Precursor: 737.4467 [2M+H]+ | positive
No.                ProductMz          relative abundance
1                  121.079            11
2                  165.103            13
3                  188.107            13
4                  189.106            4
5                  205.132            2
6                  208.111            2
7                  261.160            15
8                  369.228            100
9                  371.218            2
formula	C21H28N4O2
groups	urea; benzene ring; pyrazole
smiles	Cn1nccc1C1CC(NC(=O)N2CCCc3ccccc3CC2)CCO1
name	N-[2-(1-methyl-1H-pyrazol-5-yl)oxan-4-yl]-1,2,3,4,5,6-hexahydro-3-benzazocine-3-carboxamide
instrument	Bruker timsTOF Pro 2
collision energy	20/40/60 eV combined
ccs	275.0
